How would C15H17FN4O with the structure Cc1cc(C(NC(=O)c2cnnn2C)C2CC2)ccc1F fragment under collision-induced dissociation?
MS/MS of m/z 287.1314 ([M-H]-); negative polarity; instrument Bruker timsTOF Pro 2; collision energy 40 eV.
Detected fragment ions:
MZ = 109.0454; 82.0416; 204.0840; 189.0545; 264.0460; 241.0632
RelativeIntensity = 1000; 776; 337; 87; 39; 38
Ion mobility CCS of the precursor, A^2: 181.5
